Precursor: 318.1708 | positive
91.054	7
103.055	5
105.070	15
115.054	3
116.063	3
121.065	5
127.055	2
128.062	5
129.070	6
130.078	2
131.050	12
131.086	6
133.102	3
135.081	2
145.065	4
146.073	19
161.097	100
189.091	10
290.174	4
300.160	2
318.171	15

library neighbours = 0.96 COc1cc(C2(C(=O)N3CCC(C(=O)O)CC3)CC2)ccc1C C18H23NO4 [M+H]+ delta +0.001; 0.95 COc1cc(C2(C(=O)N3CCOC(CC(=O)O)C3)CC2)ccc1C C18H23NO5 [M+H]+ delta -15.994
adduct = [M+H]+
neutral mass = 317.1627
formula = C18H23NO4
smiles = COc1cc(C2(C(=O)N3CCCC(C(=O)O)C3)CC2)ccc1C
instrument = Bruker timsTOF Pro 2
collision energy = stepped 20/40/60 eV
ccs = 175.4
